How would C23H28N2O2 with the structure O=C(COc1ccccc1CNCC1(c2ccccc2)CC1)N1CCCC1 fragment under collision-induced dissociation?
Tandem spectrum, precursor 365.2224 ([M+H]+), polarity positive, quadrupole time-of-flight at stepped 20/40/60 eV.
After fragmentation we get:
- intense (30-100%): 84.0811, 91.0546, 121.0652, 218.1180, 365.2230
- moderate (5-30%): 112.0761, 131.0860, 190.1231
CCS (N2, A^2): 191.4
